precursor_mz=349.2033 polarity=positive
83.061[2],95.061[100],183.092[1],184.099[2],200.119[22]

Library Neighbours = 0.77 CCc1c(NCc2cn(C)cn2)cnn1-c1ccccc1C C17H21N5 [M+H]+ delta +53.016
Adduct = [M+H]+
Neutral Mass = 348.1950
Candidate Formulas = C19H29N2O2P (-1.8 ppm), C20H29ClN2O (-2.3 ppm), C21H24N4O (+2.9 ppm), C15H26F2N4O3 (-3.7 ppm), C15H29ClN4O3 (+9.2 ppm); 32 CHNOPSFCl formulas within 10 ppm
Formula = C21H24N4O
Smiles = N(CC)(C(=O)Cc1ccc(NCc2nccn2C)cc1)c1ccccc1
Instrument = Bruker timsTOF Pro 2
Collision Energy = 40 eV
Ccs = 186.2
